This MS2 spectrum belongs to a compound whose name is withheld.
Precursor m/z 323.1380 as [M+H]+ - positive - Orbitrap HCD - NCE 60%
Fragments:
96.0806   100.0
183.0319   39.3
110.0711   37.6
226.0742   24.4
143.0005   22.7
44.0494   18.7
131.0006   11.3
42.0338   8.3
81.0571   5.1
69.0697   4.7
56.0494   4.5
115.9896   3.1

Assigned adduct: [M+H]+. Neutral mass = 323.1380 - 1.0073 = 322.1307 Da.
24 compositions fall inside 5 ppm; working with C14H19ClN6O (-0.5 ppm; RDBE 8).
Working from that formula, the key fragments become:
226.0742 C10H13ClN3O+, loss of C4H7N3
183.0319 C8H8ClN2O+, loss of C6H12N4
143.0005 C5H4ClN2O+, loss of C9H16N4
131.0006 C4H4ClN2O+, loss of C10H16N4
110.0711 C5H8N3+, loss of C9H12ClN3O
96.0806 C6H10N+, loss of C8H10ClN5O
81.0571 C5H7N+, loss of C9H13ClN5O
44.0494 C2H6N+, loss of C12H14ClN5O
42.0338 C2H4N+, loss of C12H16ClN5O
Conclusion: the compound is c1nc(OC2CCN(Cc3nnc(C)n3C)CC2)ncc1Cl, formula C14H19ClN6O.
